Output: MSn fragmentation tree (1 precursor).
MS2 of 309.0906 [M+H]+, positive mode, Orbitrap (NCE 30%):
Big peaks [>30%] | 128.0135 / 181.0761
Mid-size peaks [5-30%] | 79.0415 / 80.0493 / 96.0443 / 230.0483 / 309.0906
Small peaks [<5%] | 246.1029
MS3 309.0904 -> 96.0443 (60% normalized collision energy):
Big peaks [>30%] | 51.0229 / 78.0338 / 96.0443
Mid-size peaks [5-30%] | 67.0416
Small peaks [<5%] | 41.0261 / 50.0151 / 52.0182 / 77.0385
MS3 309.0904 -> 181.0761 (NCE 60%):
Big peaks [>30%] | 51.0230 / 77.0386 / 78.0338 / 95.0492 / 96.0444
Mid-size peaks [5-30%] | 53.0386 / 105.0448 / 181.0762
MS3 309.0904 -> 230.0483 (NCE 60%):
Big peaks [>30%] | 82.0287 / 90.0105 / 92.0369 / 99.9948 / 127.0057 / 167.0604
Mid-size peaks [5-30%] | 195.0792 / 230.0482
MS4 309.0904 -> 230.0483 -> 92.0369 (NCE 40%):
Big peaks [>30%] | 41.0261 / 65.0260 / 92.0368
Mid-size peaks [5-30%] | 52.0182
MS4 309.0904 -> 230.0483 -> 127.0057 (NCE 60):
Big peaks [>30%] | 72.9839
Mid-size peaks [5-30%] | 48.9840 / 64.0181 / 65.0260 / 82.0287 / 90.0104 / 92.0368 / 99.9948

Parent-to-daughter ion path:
C17H14ClN4+ -(C5H5ClN2)-> C12H9N2+
C17H14ClN4+ -(C5H5N)-> C12H9ClN3+ -(C7H5ClN)-> C5H4N2+
C17H14ClN4+ -(C5H5N)-> C12H9ClN3+ -(C7H5N)-> C5H4ClN2+
Q: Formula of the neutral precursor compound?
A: C17H13ClN4
Q: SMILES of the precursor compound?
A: N(N=C(c1ccccc1)c1ccccn1)c1ccc(Cl)cn1
Q: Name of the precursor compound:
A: JIB 04
